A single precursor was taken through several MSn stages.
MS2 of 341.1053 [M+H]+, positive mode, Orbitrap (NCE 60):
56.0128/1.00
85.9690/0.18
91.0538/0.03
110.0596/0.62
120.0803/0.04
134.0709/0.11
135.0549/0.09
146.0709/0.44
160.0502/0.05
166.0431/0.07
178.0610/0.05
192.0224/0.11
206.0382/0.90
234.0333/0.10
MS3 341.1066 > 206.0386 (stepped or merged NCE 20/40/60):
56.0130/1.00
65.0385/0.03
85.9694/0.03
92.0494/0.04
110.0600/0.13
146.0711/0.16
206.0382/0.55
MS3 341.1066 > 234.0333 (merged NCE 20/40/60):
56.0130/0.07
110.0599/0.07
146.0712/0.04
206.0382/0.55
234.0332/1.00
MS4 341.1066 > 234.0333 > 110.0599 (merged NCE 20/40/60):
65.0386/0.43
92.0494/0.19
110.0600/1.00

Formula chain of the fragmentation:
C17H17N4O2S+ -(C8H9NO)-> C9H8N3OS+
C17H17N4O2S+ -(C7H9N)-> C10H8N3O2S+
Formula: C17H16N4O2S
Smiles: Cc1cccn2c(=O)nc(SCC(=O)N(C)c3ccccc3)nc12
